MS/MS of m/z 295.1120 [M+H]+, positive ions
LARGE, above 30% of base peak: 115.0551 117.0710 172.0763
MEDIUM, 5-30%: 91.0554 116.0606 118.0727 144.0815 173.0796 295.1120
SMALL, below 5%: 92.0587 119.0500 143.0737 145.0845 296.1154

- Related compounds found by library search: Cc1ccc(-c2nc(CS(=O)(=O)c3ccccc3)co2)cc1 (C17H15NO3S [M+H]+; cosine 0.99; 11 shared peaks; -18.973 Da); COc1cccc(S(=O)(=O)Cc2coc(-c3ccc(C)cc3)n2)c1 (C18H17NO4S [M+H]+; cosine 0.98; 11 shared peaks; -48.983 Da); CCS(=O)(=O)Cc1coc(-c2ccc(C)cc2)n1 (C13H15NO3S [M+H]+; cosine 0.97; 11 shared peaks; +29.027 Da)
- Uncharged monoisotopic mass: 294.1038
- What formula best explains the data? C14H18N2O3S
- Formula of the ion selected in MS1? C14H19N2O3S+
- Assign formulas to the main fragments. 172.0763 C11H10NO+; 144.0815 C10H10N+; 91.0554 C7H7+
- Best-matching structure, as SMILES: CCCS(=O)(=O)NCc1coc(-c2ccc(C)cc2)n1
- Which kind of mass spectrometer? Bruker timsTOF Pro 2
- CE: stepped 20/40/60 eV
- Collision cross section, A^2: 167.6
